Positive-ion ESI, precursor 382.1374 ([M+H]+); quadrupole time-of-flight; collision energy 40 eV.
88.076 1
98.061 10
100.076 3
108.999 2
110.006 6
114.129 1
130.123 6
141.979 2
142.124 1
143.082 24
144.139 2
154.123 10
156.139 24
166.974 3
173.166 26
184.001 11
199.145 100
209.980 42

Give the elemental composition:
C16H23N5O2S2
Annotated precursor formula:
C16H24N5O2S2+
Motif-indicating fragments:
100.076 = methylene-morpholinium
Connectivity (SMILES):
O=C(NCC1CN(CC(C)C)CCO1)Nc1nnc(-c2ccsc2)s1
